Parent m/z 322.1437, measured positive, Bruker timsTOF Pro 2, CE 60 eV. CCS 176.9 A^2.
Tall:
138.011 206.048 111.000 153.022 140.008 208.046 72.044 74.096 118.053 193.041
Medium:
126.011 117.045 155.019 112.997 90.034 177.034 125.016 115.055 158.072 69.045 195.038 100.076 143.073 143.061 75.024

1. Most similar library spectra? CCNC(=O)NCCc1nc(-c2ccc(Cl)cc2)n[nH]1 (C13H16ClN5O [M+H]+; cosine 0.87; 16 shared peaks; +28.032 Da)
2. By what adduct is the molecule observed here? [M+H]+
3. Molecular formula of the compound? C15H20ClN5O
4. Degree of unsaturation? 8
5. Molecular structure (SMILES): CCN(CC)C(=O)NCCc1nc(-c2ccc(Cl)cc2)n[nH]1
6. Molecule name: 1-{2-[3-(4-chlorophenyl)-1H-1,2,4-triazol-5-yl]ethyl}-3,3-diethylurea
